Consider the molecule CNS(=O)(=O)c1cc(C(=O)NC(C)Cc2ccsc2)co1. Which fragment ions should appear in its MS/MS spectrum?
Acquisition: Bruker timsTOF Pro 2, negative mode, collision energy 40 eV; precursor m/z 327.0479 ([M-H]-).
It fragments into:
64.971, 39 = HO2S- / 93.997, 1000 = CH4NO2S- / 96.047, 71 / 136.041, 110 = C7H6NO2- / 166.032, 75 = C8H8NOS-
203.015, 38 / 208.044, 121 / 234.060, 76 = C12H12NO2S-
CCS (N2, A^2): 182.2
